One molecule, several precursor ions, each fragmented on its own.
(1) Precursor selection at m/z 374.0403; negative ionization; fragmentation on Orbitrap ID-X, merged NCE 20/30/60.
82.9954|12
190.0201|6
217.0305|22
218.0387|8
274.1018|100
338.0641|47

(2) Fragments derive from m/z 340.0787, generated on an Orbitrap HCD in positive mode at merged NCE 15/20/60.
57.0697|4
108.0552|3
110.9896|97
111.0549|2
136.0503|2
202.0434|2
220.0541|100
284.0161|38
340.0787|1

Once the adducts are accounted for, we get 339.0709 from 374.0403 as [M+Cl]-; 339.0714 from 340.0787 as [M+H]+.
Q: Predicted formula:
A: C14H17N3O3S2
Q: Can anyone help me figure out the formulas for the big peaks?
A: from the [M+Cl]- precursor, 338.0641 C14H16N3O3S2-; 274.1018 C14H16N3OS-; 218.0387 C10H8N3OS-; 82.9954 C4H3S-
Q: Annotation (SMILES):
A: CC(C)(C)n1nc2c(c1NC(=O)c1cccs1)CS(=O)(=O)C2
